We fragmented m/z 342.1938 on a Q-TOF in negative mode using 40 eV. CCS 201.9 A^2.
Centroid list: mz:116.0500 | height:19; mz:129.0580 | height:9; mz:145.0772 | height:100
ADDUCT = [M-H]-
CANDIDATE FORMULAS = C18H25N5O2 (+0.7 ppm), C13H26ClN9 (+3.2 ppm), C17H30ClN3O2 (-4.6 ppm), C11H30FN7S2 (+6.6 ppm), C15H29N5O2S (-9.1 ppm); 28 CHNOPSFCl formulas within 10 ppm
FORMULA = C18H25N5O2
PRECURSOR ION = C18H24N5O2-
GROUPS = amide; tertiary amine; urea; benzene ring; indole; piperidine
SMILES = CNC(=O)CN1CCC(NC(=O)NCc2cc3ccccc3[nH]2)CC1
